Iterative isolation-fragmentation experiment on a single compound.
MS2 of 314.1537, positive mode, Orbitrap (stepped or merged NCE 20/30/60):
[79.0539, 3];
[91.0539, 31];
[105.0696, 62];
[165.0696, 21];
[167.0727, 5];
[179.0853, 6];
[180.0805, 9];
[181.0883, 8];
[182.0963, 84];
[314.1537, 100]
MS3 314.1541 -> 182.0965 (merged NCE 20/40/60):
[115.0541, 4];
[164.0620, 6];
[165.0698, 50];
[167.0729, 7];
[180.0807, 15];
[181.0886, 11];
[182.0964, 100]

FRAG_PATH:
C22H20NO+ -(C9H8O)-> C13H12N+
1. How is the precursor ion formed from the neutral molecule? [M+H]+
2. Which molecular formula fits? C22H19NO
3. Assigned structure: O=C(CCc1ccccc1)Nc1ccc2c(c1)Cc1ccccc1-2
